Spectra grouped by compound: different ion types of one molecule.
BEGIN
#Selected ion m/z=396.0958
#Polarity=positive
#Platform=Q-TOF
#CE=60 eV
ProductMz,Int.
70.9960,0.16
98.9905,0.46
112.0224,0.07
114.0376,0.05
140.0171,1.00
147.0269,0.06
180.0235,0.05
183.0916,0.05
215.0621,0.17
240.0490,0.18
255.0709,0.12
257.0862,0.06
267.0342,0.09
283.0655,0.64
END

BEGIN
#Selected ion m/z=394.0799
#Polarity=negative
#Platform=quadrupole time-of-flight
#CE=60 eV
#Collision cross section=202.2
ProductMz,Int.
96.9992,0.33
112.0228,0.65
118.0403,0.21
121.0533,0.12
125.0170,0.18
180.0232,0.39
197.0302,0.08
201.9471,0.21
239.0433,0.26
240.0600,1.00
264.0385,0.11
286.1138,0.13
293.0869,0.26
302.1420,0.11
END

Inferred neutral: 395.0885 from 396.0958 as [M+H]+; 395.0872 from 394.0799 as [M-H]-
formula: C19H17N5OS2
fragments: from the [M-H]- precursor, 240.0600 C13H10N3S-, 125.0170 C5H5N2S-, 112.0228 C5H6NS-, 96.9992 C4H3NS-
smiles: Cc1nc(C(=O)Nc2nc(-c3ccccc3)c(-c3nccn3C)s2)c(C)s1
